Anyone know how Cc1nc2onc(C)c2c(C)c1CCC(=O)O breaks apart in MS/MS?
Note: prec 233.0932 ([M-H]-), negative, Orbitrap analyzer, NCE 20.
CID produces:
LARGE | 189.1029 [C11H13N2O-] 215.0821 [C12H11N2O2-] 233.0926 [C12H13N2O3-]
MEDIUM | 41.9983 160.0639 [C9H8N2O-] 173.0718 [C10H9N2O-] 174.0795 [C10H10N2O-]
SMALL | 148.0767 161.0716 [C9H9N2O-] 200.0578 [C11H8N2O2-]
